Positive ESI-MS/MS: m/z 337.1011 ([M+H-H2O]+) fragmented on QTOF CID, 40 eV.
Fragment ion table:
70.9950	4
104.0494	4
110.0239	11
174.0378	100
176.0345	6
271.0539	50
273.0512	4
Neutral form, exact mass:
354.1038
Give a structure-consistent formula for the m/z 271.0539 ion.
C14H11N2O2S+
m/z 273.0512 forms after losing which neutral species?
C2H8O2
Provide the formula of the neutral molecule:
C19H18N2O3S
Unsaturation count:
12
Groups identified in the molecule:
carboxylic acid, amide, benzene ring, thiazole
SMILES:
O=C(O)C1C2C=CC(C2)C1C(=O)NCc1csc(-c2ccccc2)n1
Name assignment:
3-{[(2-phenyl-1,3-thiazol-4-yl)methyl]carbamoyl}bicyclo[2.2.1]hept-5-ene-2-carboxylic acid
